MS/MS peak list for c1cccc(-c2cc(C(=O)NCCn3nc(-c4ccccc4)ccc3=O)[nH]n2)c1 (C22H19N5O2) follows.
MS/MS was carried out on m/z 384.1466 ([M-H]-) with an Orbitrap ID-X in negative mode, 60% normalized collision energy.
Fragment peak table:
41.003 13 C2HO-
41.998 17 CNO-
143.061 17 C9H7N2-
157.052 3
168.056 2 C10H6N3-
171.055 100 C10H7N2O-
182.071 4 C11H8N3-
212.082 3 C12H10N3O-
